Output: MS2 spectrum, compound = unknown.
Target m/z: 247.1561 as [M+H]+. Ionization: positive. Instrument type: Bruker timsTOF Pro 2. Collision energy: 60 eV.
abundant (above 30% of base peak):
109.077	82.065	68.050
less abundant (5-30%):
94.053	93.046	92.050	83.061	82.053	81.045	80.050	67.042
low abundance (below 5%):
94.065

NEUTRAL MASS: 246.1481
PRECURSOR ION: C13H19N4O+
FRAGMENTS: 109.077 C6H9N2+; 94.053 C5H6N2+; 93.046 C5H5N2+; 83.061 C4H7N2+; 80.050 C5H6N+
FORMULA: C13H18N4O
RDBE: 7
GROUPS: pyrazole
SMILES: CCC1(c2noc(C(C)c3cnn(C)c3)n2)CC1
NAME: 3-(1-ethylcyclopropyl)-5-[1-(1-methyl-1H-pyrazol-4-yl)ethyl]-1,2,4-oxadiazole
